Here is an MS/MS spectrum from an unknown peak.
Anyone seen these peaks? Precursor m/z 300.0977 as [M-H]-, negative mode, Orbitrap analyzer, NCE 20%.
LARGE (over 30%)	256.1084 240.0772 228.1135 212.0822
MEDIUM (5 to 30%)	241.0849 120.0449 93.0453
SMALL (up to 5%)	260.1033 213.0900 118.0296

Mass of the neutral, [M-H]- basis: 300.0977 + 1.0073 = 301.1050 Da
We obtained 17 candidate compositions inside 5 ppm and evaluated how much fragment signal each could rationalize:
C10H15F4N3O3 +0.1 ppm, 48%
C9H24N3O2PS2 +0.7 ppm, 45%
C9H16N7O3P -0.8 ppm, 53%
C15H15N3O4 -4.2 ppm, 100%
On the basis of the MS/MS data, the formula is C15H15N3O4 (-4.2 ppm; 10 rings and double bonds).
Peak-by-peak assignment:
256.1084 C14H14N3O2-, loss of carbon dioxide (CO2)
240.0772 C13H10N3O2-, loss of C2H4O2
228.1135 C13H14N3O-, loss of C2O3
212.0822 C12H10N3O-, loss of C3H4O3
120.0449 C7H6NO-, loss of C8H8N2O3
Here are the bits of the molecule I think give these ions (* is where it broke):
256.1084 *C(NC(=O)c1cc(C)ncn1)c1ccc(OC)cc1
228.1135 *c1ccc(C(*)NC(=O)c2cc(C)ncn2)cc1
So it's COc1ccc(C(NC(=O)c2cc(C)ncn2)C(=O)O)cc1, which fits C15H15N3O4.
